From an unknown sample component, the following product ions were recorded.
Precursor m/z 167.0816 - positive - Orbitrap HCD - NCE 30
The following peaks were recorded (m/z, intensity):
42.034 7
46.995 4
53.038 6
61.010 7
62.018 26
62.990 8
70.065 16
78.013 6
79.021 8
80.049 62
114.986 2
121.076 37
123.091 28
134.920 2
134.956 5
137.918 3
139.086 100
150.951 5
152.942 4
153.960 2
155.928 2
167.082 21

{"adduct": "[M+H]+", "formula": "C8H10N2O2", "smiles": "Cc1nc(C(=O)O)c(C)nc1C"}
